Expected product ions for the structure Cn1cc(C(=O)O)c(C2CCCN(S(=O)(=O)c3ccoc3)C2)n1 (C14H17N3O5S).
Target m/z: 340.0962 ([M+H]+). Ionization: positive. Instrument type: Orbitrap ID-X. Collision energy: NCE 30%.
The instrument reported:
68.0494:39[C4H6N+] 133.0761:28[C8H9N2+] 147.0916:164[C9H11N2+] 163.0865:37[C9H11N2O+] 163.1105:23[C9H13N3+] 173.0948:27[C10H11N3+] 175.0867:54[C10H11N2O+] 190.0976:27[C10H12N3O+] 191.1053:999[C10H13N3O+] 294.0910:137[C13H16N3O3S+] 322.0856:133[C14H16N3O4S+]
